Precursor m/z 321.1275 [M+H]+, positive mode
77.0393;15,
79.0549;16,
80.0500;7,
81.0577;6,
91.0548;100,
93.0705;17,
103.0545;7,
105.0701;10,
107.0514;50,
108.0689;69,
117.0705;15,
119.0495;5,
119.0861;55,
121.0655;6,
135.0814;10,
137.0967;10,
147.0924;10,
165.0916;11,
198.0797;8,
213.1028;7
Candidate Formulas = C16H20N2O3S (+2.4 ppm), C21H17FO2 (-3.2 ppm), C13H19ClF2N4O (-4.1 ppm); 56 CHNOPSFCl formulas within 10 ppm
Formula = C16H20N2O3S
Fragments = 119.0861 C9H11+; 108.0689 C6H8N2+; 91.0548 C7H7+
Smiles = COc1ccc(C(C)C)cc1S(=O)(=O)Nc1ncccc1C
Name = 2-methoxy-N-(3-methylpyridin-2-yl)-5-(propan-2-yl)benzene-1-sulfonamide
Instrument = Bruker timsTOF Pro 2
Collision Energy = 40 eV
Ccs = 173.9
